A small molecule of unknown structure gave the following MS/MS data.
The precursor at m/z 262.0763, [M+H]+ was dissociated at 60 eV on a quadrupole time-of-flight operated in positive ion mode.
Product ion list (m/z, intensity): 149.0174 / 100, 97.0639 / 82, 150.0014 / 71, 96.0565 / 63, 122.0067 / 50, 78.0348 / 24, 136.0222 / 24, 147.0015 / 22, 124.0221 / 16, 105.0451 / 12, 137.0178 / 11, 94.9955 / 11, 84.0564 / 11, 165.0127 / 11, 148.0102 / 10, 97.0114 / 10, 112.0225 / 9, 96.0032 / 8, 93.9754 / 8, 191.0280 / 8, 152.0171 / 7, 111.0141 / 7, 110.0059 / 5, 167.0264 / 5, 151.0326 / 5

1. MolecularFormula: C11H11N5OS
2. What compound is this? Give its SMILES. Cc1csc2c(=O)n(Cc3cnnn3C)cnc12
3. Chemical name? 7-methyl-3-[(1-methyl-1H-1,2,3-triazol-5-yl)methyl]-3H,4H-thieno[3,2-d]pyrimidin-4-one
